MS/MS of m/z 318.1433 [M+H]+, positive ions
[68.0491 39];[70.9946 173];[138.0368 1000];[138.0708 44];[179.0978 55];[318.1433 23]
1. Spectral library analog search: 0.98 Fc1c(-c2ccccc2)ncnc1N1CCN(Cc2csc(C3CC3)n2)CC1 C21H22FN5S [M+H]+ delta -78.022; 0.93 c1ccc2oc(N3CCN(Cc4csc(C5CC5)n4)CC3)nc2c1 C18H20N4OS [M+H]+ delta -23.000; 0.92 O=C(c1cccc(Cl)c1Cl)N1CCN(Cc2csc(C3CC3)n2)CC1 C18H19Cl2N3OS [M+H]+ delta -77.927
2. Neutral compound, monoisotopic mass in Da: 317.1362
3. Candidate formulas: C17H20FN3S (-0.5 ppm), C15H22F2NO2P (+1.3 ppm), C9H24FN5O2S2 (+1.5 ppm), C14H21F2N3OS (-4.2 ppm); 18 CHNOPSFCl formulas within 5 ppm
4. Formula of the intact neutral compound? C17H20FN3S
5. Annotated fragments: 179.0978 C10H12FN2+; 138.0708 C8H9FN+; 138.0368 C7H8NS+
6. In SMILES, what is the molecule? Fc1ccccc1N1CCN(Cc2csc(C3CC3)n2)CC1
7. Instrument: Orbitrap ID-X
8. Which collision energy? NCE 45
